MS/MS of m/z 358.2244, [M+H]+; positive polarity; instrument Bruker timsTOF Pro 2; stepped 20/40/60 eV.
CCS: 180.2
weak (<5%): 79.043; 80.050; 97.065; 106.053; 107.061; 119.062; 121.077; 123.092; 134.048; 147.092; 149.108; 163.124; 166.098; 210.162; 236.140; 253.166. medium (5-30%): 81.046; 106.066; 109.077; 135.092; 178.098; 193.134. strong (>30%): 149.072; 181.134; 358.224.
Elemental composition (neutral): C19H27N5O2
Proposed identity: 3-{[(2RS,3SR)-2-(1-ethyl-1H-pyrazol-5-yl)oxan-3-yl]methyl}-1-[(1S)-1-(pyridin-3-yl)ethyl]urea
Propose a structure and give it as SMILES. CCn1nccc1C1OCCCC1CNC(=O)NC(C)c1cccnc1
